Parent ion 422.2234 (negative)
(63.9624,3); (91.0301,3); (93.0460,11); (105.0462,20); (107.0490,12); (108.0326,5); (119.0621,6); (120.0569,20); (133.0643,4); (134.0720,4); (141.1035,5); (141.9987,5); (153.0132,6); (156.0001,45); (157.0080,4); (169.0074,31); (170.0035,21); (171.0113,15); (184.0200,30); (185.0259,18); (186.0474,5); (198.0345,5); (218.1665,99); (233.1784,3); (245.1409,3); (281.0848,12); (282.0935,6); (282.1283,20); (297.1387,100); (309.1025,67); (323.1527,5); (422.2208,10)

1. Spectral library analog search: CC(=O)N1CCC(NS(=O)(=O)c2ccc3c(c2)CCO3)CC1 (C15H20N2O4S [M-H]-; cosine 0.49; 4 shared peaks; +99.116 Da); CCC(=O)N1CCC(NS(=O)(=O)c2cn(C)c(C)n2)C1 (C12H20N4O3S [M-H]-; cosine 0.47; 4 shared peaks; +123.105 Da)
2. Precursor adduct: [M-H]-
3. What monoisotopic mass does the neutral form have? 423.2304
4. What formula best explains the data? C20H33N5O3S
5. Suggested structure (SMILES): CC1CCN(CCNc2ccc(S(=O)(=O)NCCC3CC(=O)N(C)C3)cn2)CC1
6. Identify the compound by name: N-[2-(1-methyl-5-oxopyrrolidin-3-yl)ethyl]-6-{[2-(4-methylpiperidin-1-yl)ethyl]amino}pyridine-3-sulfonamide
7. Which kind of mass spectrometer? Bruker timsTOF Pro 2
8. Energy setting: 60 eV
9. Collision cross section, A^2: 215.4
